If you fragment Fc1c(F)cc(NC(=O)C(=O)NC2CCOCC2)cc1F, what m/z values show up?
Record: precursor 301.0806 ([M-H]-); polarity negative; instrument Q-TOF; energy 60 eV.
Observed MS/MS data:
86.004 [575] 106.010 [723][C6HFN-] 126.017 [34] 146.023 [1000][C6H3F3N-]
CCS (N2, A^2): 168.2
